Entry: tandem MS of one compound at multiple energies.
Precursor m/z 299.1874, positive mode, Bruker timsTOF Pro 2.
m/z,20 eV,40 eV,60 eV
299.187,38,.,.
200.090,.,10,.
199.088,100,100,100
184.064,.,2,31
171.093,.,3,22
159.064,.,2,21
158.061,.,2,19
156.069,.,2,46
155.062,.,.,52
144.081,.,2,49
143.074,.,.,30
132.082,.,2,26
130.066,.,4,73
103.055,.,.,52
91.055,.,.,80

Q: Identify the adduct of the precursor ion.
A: [M+H]+
Q: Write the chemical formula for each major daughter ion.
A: 199.088 C12H11N2O+; 184.064 C11H8N2O+; 171.093 C11H11N2+; 156.069 C10H8N2+; 155.062 C10H7N2+; 91.055 C7H7+
Q: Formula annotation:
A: C17H22N4O
Q: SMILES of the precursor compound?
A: N(C)(C(=O)c1cnn(-c2ccccc2C)c1C)C1CCNC1
